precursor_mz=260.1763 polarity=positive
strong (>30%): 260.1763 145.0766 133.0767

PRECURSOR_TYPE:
[M+H]+
Provide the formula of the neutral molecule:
C15H21N3O
How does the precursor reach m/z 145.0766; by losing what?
C6H13NO
Resolved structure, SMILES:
c1cccc2c1nc(CNCC1CCCOC1)n2C
Which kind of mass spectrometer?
Bruker timsTOF Pro 2
CE:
20 eV
CCS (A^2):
158.3
